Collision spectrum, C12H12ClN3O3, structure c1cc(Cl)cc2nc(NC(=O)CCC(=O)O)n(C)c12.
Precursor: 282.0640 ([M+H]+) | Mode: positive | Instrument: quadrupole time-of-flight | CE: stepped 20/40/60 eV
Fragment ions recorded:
+++ (>30%): 167.025,182.049 [C8H9ClN3+],264.054 [C12H11ClN3O2+],282.064 [C12H13ClN3O3+] | ++ (5-30%): 146.072 [C8H8N3+],147.080,194.048 [C9H9ClN3+],208.028 [C9H7ClN3O+],236.060 [C11H11ClN3O+] | + (<5%): 101.024 [C4H5O3+],105.045,132.056 [C7H6N3+]
